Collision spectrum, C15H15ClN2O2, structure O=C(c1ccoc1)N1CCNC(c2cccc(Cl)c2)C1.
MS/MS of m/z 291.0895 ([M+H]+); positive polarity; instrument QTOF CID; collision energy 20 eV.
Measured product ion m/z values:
big peaks (> 30 %):
138.055 [C7H8NO2+]	274.064 [C15H13ClNO2+]
mid-size peaks (5–30 %):
95.013 [C5H3O2+]	291.090 [C15H16ClN2O2+]
small peaks (≤ 5 %):
180.058 [C10H11ClN+]	248.049 [C13H11ClNO2+]
Ion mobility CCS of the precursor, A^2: 171.1
